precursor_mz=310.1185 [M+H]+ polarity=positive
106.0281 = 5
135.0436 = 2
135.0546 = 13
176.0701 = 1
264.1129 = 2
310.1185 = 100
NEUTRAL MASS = 309.1113
FORMULA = C17H15N3O3
FRAGMENTS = 135.0546 C7H7N2O+; 106.0281 C6H4NO+
SMILES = COc1ccc(-c2cc(CNC(=O)c3ccncc3)no2)cc1
INSTRUMENT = Orbitrap ID-X
COLLISION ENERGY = 20% (normalized)
